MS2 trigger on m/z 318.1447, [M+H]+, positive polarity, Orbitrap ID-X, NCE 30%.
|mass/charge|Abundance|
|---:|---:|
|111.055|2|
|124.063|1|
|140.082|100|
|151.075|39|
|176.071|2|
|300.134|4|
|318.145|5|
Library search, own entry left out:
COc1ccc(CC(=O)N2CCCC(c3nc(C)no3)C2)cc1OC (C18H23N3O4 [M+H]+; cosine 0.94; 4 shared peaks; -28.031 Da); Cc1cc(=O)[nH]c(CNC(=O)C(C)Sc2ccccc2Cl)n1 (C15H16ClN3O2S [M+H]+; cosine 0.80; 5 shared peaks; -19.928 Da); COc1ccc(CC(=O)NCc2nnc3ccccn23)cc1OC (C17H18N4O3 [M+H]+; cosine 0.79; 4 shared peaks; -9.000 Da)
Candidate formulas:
C16H19N3O4 (-0.4 ppm), C8H21ClFN7O3 (-1.3 ppm), C9H19N9O2S (-2.6 ppm), C11H19F4N3O3 (+3.7 ppm), C12H26F2NO2PS (-4.9 ppm); 19 CHNOPSFCl formulas within 5 ppm
Formula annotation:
C16H19N3O4
Proposed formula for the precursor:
C16H20N3O4+
Enter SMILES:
COc1ccc(CC(=O)NCc2nc(=O)cc(C)[nH]2)cc1OC
